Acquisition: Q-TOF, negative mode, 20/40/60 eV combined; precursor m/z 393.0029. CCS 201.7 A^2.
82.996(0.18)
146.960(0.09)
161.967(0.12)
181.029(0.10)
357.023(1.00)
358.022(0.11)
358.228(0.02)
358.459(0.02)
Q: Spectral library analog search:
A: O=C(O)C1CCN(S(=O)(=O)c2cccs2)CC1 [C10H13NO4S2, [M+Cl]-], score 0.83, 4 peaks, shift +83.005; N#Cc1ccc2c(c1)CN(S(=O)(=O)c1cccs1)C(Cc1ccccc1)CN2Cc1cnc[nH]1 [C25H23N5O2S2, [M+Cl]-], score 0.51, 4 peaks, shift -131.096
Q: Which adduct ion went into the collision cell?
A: [M+Cl]-
Q: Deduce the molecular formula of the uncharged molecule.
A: C13H15ClN4O2S2
Q: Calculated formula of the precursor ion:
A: C13H15Cl2N4O2S2-
Q: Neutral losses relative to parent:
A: ClH (hydrogen chloride) to 357.023
Q: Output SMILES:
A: O=S(=O)(NC1CCN(c2ncc(Cl)cn2)CC1)c1cccs1
